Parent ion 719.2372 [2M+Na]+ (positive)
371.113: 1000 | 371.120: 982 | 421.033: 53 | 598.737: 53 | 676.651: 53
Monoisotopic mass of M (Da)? 348.1256
Molecular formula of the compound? C16H20N4O3S
RDBE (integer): 9
MS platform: Bruker timsTOF Pro 2
Collision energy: 40 eV
